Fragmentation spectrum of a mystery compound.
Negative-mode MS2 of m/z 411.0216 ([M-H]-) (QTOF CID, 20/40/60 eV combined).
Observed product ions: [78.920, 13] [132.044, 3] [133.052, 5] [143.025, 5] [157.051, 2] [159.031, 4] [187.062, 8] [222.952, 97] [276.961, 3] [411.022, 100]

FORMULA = C17H13BrN6O2
GROUPS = amide, benzene ring, pyrimidine, aryl bromide
SMILES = O=C(CCn1cnc2ccc(Br)cc2c1=O)Nc1ccc2[nH]nnc2c1
